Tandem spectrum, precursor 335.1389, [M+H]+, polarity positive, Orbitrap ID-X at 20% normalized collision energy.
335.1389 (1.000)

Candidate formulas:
C18H20F2N2S (+0.3 ppm), C20H18N2O3 (-0.4 ppm), C8H18F4N8S (+1.5 ppm), C11H24ClFN2O6 (+2.8 ppm), C8H21F2N6O4P (-4.1 ppm); 31 CHNOPSFCl formulas within 5 ppm
From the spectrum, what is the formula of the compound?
C20H18N2O3
